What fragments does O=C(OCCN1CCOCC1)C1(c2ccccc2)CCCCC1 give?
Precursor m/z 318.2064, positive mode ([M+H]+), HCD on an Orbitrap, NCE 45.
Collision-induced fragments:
{67.0541 -> 4 (C5H7+) | 70.0650 -> 5 (C4H8N+) | 73.0283 -> 9 (C3H5O2+) | 81.0697 -> 27 (C6H9+) | 84.0806 -> 2 (C5H10N+) | 91.0540 -> 100 (C7H7+) | 114.0913 -> 55 (C6H12NO+) | 117.0698 -> 5 (C9H9+) | 149.0598 -> 12 (C9H9O2+) | 159.1169 -> 60 (C12H15+) | 231.1389 -> 7 (C15H19O2+)}
